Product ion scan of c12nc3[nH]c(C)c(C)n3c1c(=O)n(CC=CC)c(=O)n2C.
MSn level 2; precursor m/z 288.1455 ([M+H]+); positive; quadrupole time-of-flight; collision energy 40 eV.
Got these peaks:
81.045 14
95.060 3
110.071 5
122.072 43
134.072 7
135.079 5
136.087 20
149.083 2
163.099 100
176.070 21
191.093 72
216.089 2
234.099 25
